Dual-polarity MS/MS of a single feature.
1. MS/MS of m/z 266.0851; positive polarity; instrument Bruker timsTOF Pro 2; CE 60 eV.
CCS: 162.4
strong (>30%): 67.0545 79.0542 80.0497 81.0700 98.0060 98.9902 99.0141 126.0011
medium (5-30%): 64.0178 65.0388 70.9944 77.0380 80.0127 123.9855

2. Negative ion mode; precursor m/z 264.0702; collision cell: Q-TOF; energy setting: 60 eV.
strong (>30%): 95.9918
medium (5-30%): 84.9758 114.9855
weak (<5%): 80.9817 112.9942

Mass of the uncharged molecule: 265.0778 from 266.0851 as [M+H]+; 265.0775 from 264.0702 as [M-H]-.
formula: C13H15NO3S
fragments: from the [M-H]- precursor, 95.9918 C4H2NS-
smiles: COC(=O)c1csc(NC(=O)CC2C=CCC2)c1
name: methyl 5-[2-(cyclopent-2-en-1-yl)acetamido]thiophene-3-carboxylate
